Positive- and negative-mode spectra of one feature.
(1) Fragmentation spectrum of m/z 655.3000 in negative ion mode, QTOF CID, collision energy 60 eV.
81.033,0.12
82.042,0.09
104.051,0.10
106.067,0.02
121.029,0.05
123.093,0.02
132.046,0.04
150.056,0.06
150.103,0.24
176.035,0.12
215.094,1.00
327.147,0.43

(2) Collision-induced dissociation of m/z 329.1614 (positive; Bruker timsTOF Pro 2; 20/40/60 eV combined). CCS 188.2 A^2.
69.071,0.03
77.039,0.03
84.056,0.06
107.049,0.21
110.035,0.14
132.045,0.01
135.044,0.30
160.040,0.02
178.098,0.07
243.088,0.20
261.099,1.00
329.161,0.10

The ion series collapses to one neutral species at 328.1536 from 655.3000 as [2M-H]-, 328.1541 from 329.1614 as [M+H]+.
Question: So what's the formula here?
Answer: C17H20N4O3
Question: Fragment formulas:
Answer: from the [2M-H]- precursor, 327.147 C17H19N4O3-; 215.094 C11H11N4O-; 176.035 C9H6NO3-; 150.103 C8H12N3-; 104.051 C7H6N-
Question: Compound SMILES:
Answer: CC(C1CC1)n1cc(NC(=O)NCc2ccc(C(=O)O)cc2)cn1
